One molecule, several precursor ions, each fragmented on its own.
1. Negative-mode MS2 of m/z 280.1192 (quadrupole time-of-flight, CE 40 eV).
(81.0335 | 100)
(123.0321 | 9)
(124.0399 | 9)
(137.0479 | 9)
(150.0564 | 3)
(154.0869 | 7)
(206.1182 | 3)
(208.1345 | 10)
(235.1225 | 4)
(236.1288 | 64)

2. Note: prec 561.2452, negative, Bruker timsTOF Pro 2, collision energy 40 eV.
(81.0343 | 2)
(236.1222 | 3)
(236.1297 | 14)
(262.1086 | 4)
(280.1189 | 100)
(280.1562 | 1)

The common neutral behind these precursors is 281.1265 from 280.1192 as [M-H]-; 281.1262 from 561.2452 as [2M-H]-.
Write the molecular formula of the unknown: C14H19NO5. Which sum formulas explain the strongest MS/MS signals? from the [M-H]- precursor, 236.1288 C13H18NO3-, 208.1345 C12H18NO2-, 137.0479 C7H7NO2-, 124.0399 C6H6NO2-, 81.0335 C5H5O-. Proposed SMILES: Cc1occc1C(=O)NCC1(CC(=O)O)CCOCC1.
